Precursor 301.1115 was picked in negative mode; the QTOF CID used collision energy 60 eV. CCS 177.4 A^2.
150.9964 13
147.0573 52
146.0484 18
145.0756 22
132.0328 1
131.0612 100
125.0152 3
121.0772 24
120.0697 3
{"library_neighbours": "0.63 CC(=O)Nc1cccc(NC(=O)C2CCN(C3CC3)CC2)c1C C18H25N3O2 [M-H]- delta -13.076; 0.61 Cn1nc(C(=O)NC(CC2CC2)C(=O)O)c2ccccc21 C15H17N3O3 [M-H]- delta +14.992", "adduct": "[M-H]-", "candidate_formulas": "C17H19ClN2O (+0.6 ppm), C8H12F2N10O (+8.0 ppm), C12H16F6N2 (-9.9 ppm); 43 CHNOPSFCl formulas within 10 ppm", "formula": "C17H19ClN2O", "rdbe": "9", "groups": "amide; aniline nitrogen; benzene ring; aryl chloride", "name": "2-(4-chlorophenyl)-N-[2-(ethylamino)-4-methylphenyl]acetamide", "smiles": "CCNc1cc(C)ccc1NC(=O)Cc1ccc(Cl)cc1"}
